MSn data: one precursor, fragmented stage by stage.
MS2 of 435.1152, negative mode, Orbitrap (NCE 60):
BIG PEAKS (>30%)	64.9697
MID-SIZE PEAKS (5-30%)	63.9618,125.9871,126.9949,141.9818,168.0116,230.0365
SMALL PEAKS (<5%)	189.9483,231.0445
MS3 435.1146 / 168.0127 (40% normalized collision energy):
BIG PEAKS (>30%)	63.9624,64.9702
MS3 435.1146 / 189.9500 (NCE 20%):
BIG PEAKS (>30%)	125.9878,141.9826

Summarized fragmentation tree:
C21H24ClN2O4S-, minus C14H18ClNO2 gives C7H6NO2S-
C21H24ClN2O4S-, minus C15H21N2O gives C6H3ClO3S-
Adduct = [M-H]-
Formula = C21H25ClN2O4S
Smiles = O=C(COc1ccc(S(=O)(=O)NCc2ccccc2)cc1Cl)N1CCCCCC1
